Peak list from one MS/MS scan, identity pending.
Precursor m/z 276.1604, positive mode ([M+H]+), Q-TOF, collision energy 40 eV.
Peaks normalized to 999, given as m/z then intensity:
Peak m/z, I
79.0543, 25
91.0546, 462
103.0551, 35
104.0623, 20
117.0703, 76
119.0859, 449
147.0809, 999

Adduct [M+H]+ -> M = 276.1604 - 1.0073 = 275.1531 Da
10 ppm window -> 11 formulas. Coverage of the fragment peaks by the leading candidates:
C9H21N7OS +1.1 ppm, 46%
C16H21NO3 +3.6 ppm, 98%
C14H18FN5 -5.5 ppm, 50%
C10H22N5O2P +7.3 ppm, 48%
C9H18FN7O2 +9.2 ppm, 95%
Fragment-based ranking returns C16H21NO3; error = +3.6 ppm, RDBE = 7.
The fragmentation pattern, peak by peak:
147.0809 C10H11O+, loss of C6H11NO2
119.0859 C9H11+, loss of C7H11NO3
117.0703 C9H9+, loss of C7H13NO3
103.0551 C8H7+, loss of C8H15NO3
91.0546 C7H7+, loss of C9H15NO3; benzyl/tropylium
Everything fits 1-[3-(propan-2-yl)benzoyl]piperidine-4-carboxylic acid, C16H21NO3, SMILES CC(C)c1cccc(C(=O)N2CCC(C(=O)O)CC2)c1.
